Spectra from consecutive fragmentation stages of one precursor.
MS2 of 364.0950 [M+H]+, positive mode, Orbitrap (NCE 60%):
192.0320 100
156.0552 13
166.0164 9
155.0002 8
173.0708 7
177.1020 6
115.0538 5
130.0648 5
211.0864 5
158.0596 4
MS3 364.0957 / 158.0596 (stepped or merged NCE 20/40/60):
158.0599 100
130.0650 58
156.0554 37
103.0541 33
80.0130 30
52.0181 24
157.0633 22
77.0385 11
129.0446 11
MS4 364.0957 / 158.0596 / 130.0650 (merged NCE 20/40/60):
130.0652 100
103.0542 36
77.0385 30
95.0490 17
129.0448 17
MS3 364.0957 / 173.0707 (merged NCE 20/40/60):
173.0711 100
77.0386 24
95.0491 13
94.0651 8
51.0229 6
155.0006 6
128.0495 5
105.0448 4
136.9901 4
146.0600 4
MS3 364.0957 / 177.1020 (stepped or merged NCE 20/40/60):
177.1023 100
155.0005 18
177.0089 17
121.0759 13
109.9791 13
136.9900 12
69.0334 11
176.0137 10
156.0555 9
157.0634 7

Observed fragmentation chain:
C19H15ClN5O+, minus C9H6ClN3 gives C10H9N2O+
1. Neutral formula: C19H14ClN5O
2. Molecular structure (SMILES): N#Cc1cnc(N2CC(n3nc(-c4ccccc4)ccc3=O)C2)c(Cl)c1
